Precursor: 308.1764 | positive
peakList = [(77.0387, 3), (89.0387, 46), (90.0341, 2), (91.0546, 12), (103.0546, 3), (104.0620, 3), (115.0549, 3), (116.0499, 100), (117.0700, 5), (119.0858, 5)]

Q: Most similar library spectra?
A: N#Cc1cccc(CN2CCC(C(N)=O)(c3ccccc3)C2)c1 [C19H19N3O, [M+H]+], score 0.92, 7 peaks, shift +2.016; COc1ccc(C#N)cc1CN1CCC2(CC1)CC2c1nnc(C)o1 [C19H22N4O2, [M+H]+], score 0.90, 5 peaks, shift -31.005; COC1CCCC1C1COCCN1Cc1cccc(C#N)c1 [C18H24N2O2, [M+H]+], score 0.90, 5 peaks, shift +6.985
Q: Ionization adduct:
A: [M+H]+
Q: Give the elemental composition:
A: C19H21N3O
Q: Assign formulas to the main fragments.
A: 119.0858 C9H11+; 117.0700 C9H9+; 116.0499 C8H6N+; 91.0546 C7H7+; 89.0387 C7H5+
Q: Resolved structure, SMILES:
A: c1(C)cccc(CCNC(=O)N(C)Cc2cccc(C#N)c2)c1
Q: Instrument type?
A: Bruker timsTOF Pro 2
Q: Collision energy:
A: 60 eV
Q: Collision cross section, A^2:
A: 172.5
